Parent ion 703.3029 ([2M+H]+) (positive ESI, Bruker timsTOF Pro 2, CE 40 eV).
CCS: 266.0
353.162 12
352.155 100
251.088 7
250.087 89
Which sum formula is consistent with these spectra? C18H22FNO5. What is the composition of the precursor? C36H45F2N2O10+. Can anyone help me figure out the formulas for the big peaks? 352.155 C18H23FNO5+, 250.087 C13H13FNO3+. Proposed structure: O=C(O)c1ccc(C(=O)N2CCC(OCC3CCOC3)CC2)c(F)c1.
